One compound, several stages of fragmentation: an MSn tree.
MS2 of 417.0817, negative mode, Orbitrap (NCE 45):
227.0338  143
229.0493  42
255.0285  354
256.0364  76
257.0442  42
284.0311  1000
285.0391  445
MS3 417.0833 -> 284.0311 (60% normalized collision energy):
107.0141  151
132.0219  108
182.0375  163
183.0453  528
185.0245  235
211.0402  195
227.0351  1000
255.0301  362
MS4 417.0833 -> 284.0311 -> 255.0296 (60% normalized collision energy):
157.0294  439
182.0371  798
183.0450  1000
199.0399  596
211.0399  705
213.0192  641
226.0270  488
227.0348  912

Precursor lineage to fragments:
C20H17O10- -(C5H9O4)-> C15H8O6- -(CHO)-> C14H7O5-
Fragmented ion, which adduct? [M-H]-
Proposed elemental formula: C20H18O10
Which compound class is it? Flavonoid glycosides
To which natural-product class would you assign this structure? Shikimates and Phenylpropanoids; Flavonoids; Flavonols
So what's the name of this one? Juglanin
Best-matching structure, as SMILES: c1(O)ccc(-c2oc3cc(O)cc(O)c3c(=O)c2OC2OC(CO)C(O)C2O)cc1
Where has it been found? Rosa gallica, Polygonum aviculare, Phlebodium decumanum and 24 more
